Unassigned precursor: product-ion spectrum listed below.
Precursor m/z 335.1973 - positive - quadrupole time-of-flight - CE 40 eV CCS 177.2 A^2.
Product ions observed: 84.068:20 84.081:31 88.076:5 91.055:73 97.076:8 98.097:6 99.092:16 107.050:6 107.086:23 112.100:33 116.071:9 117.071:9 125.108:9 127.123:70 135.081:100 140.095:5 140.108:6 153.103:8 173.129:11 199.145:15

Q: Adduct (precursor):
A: [M+H]+
Q: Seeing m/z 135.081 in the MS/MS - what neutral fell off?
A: C9H16N2O3
Q: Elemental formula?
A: C18H26N2O4
Q: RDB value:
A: 7
Q: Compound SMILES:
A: CCC(C(=O)O)N1CCN(C(=O)C(C)Oc2ccccc2C)CC1
